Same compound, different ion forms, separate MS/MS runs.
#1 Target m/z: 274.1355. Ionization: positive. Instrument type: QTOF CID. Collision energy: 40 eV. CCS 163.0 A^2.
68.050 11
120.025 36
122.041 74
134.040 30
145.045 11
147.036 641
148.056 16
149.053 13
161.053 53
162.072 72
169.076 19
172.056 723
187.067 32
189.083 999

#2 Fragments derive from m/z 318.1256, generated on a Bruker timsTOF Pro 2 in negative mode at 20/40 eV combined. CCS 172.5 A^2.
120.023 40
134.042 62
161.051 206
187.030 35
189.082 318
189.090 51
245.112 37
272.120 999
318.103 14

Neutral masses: 273.1282 from 274.1355 as [M+H]+, 273.1274 from 318.1256 as [M+HCOO]-.
1. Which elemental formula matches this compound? C15H16FN3O
2. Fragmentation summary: from the [M+HCOO]- precursor, 272.120 C15H15FN3O-, 245.112 C14H14FN2O-, 189.082 C11H10FN2-, 161.051 C9H6FN2-, 134.042 C8H5FN-
3. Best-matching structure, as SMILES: N#Cc1cc(F)ccc1N1CCCC1C(=O)NC1CC1
